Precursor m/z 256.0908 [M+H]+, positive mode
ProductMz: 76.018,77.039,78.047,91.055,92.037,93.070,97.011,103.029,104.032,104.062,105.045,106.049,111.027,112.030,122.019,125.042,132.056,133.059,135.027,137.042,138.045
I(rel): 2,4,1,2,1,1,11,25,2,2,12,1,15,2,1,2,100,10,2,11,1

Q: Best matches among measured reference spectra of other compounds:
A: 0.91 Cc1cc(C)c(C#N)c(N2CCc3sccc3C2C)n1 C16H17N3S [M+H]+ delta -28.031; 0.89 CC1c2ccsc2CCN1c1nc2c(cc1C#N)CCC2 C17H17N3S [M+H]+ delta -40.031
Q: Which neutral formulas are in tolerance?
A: C8H12F3N3O3 (+1.8 ppm), C14H13N3S (+2.0 ppm), C16H14ClN (+8.0 ppm); 18 CHNOPSFCl formulas within 10 ppm
Q: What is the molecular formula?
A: C14H13N3S
Q: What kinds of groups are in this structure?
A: nitrile, pyridine, thiophene
Q: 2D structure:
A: CC1c2ccsc2CCN1c1ccc(C#N)cn1
Q: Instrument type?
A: Bruker timsTOF Pro 2
Q: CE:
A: 40 eV
Q: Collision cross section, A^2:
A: 161.8
